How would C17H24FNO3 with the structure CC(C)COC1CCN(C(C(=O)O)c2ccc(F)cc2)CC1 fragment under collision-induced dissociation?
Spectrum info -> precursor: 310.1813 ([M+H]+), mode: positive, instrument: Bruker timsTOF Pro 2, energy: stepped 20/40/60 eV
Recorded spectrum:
x = { 77.0397, 84.0818, 97.0457, 125.0407, 153.0354, 158.1547, 236.1090, 310.1827 };
rel = { 7, 9, 39, 37, 27, 6, 24, 100 };
ion = ["", "C5H10N+", "C6H6F+", "C7H6FO+", "C8H6FO2+", "C9H20NO+", "C13H15FNO2+", "C17H25FNO3+"]
CCS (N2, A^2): 175.2
